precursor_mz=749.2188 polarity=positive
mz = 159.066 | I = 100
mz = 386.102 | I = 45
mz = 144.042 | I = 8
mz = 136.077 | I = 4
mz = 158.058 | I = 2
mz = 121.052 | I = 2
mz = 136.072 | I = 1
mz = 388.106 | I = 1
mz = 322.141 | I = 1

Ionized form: [2M+Na]+. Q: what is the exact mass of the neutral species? 363.1140. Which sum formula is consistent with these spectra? C18H21NO5S. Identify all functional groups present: ester, methoxy, aniline nitrogen, sulfonamide, benzene ring. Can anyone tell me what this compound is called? propyl 4-[(2-methoxyphenyl)(methyl)sulfamoyl]benzoate. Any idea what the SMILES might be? CCCOC(=O)c1ccc(S(=O)(=O)N(C)c2ccccc2OC)cc1. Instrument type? Bruker timsTOF Pro 2. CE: 60 eV. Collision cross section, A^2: 287.3.
